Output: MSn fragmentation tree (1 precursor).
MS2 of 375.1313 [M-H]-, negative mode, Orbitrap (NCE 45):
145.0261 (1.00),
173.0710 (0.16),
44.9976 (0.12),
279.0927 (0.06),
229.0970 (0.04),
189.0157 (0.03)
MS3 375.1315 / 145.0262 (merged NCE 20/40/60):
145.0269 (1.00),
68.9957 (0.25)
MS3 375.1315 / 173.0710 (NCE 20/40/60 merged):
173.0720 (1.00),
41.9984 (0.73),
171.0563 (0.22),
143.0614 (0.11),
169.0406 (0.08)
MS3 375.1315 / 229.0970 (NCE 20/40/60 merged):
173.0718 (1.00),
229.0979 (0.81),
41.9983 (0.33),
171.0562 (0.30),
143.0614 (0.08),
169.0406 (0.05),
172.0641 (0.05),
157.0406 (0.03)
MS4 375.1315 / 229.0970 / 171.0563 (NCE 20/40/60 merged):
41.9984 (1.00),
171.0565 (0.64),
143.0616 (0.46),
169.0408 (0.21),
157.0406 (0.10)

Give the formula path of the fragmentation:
C20H18F3N2O2-, minus C13H14N2O2 gives C7H4F3-
C20H18F3N2O2-, minus C10H9F3O gives C10H9N2O-
C20H18F3N2O2-, minus C7H5F3 gives C13H13N2O2-, minus C3H6O gives C10H7N2O-
What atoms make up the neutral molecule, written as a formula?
C20H19F3N2O2
Which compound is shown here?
N-(1-propanoyl-1,2,3,4-tetrahydroquinolin-7-yl)-2-(trifluoromethyl)benzamide
Proposed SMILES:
c1cccc(C(F)(F)F)c1C(=O)Nc1ccc2c(c1)N(C(=O)CC)CCC2
